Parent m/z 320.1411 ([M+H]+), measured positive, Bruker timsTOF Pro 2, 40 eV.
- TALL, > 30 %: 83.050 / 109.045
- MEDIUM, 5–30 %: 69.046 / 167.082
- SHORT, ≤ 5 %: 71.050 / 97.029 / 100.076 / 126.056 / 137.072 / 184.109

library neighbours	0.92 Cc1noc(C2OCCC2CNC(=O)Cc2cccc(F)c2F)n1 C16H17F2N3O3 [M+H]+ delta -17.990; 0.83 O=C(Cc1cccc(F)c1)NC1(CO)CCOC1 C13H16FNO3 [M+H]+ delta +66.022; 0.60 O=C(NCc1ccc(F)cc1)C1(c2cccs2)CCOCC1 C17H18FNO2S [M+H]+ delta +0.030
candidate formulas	C16H18FN3O3 (+1.9 ppm), C13H23Cl2N5 (+2.4 ppm), C11H19ClFN7O (+4.6 ppm), C19H17N3O2 (+5.5 ppm), C16H21ClF3N (+7.4 ppm); 43 CHNOPSFCl formulas within 10 ppm
formula	C16H18FN3O3
fragments	109.045 C7H6F+; 83.050 C5H7O+; 69.046 C3H5N2+
diagnostic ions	109.045 = fluorobenzyl
rdbe	9
groups	amide; benzene ring; aryl fluoride
smiles	Cc1noc(C2OCCC2CNC(=O)Cc2ccccc2F)n1
